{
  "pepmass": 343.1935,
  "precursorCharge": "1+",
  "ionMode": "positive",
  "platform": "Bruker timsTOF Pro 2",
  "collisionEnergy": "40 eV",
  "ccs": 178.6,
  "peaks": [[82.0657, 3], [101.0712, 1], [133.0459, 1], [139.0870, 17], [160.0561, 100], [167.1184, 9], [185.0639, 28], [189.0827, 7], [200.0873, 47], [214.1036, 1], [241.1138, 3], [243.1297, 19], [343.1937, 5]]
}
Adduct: [M+H]+
Formula: C19H23FN4O
Precursor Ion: C19H24FN4O+
Smiles: CN1CCN(C2CCN(Cc3cc(F)cc4cccnc34)CC2)C1=O
